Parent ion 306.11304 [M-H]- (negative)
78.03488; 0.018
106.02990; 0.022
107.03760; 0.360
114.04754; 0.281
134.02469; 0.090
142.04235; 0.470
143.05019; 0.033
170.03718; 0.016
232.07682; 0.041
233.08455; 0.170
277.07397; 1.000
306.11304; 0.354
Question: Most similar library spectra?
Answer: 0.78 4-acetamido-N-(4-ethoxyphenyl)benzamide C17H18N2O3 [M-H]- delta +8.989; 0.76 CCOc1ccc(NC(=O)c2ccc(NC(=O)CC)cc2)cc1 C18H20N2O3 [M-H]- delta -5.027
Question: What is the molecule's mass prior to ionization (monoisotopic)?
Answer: 307.1208
Question: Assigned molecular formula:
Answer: C19H17NO3
Question: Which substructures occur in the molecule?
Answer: amide; phenol; benzene ring
Question: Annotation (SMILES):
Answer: CCOc1ccc(NC(=O)c2cc3ccccc3cc2O)cc1
Question: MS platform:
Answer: Orbitrap ID-X, MSn scans merged into one pseudo-MS2
Question: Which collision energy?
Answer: stepped or merged NCE 20/40/45/60
